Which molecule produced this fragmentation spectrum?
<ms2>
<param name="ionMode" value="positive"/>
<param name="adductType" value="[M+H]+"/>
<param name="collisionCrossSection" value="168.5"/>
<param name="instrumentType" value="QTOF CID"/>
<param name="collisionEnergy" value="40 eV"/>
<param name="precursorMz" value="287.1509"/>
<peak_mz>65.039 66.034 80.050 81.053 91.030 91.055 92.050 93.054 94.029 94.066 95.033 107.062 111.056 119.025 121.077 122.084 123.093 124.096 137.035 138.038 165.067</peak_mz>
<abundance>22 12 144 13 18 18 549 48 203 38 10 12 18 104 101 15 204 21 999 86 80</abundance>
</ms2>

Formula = C15H18N4O2
Smiles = CCOc1cccc(NC(=O)N(C)Cc2ccncc2)n1
